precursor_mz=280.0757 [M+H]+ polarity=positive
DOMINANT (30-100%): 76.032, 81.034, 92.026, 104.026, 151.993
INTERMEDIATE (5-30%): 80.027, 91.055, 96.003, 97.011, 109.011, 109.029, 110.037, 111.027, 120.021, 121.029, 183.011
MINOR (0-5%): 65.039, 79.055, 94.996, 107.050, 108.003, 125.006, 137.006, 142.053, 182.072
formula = C12H13N3O3S
precursor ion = C12H14N3O3S+
smiles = Cn1ccc(NC(=O)c2ccccc2S(C)(=O)=O)n1
instrument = Bruker timsTOF Pro 2
collision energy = 60 eV
ccs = 158.9
